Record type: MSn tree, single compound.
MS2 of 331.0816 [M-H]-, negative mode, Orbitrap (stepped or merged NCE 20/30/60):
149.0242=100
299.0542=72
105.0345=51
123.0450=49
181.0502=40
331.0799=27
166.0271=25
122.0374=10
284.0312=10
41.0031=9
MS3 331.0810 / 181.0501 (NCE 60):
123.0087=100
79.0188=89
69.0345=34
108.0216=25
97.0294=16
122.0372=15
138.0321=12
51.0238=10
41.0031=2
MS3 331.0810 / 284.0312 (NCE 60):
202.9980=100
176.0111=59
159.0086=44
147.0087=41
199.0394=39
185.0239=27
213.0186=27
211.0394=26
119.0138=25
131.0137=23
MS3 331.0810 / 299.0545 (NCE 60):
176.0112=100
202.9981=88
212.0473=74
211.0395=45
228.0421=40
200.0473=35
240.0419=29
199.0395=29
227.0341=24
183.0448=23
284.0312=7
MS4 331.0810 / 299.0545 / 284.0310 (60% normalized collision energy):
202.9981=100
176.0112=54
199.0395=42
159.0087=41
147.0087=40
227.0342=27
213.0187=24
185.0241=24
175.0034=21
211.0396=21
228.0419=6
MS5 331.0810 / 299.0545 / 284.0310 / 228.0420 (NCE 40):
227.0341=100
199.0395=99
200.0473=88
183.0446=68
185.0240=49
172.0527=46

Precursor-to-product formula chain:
C17H15O7-, minus C8H6O3 gives C9H9O4-
C17H15O7-, minus C2H7O gives C15H8O6-
C17H15O7-, minus CH4O gives C16H11O6-, minus CH3 gives C15H8O6-, minus C2O2 gives C13H8O4-
Formula	C17H16O7
Smiles	COC(=O)c1cc(OC)cc(O)c1C(=O)c1c(O)cc(C)cc1O
Name	Isosulochrin
